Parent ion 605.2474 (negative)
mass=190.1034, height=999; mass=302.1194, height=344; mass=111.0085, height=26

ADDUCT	[2M-H]-
NEUTRAL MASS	303.1271
FORMULA	C17H18FNO3
FRAGMENTS	302.1194 C17H17FNO3-; 190.1034 C12H13FN-
GROUPS	carboxylic acid, amide, benzene ring, aryl fluoride
SMILES	O=C(O)C1CC1C(=O)N1CC2(CCCC2)c2c(F)cccc21
INSTRUMENT	Bruker timsTOF Pro 2
COLLISION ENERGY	40 eV
CCS	233.2
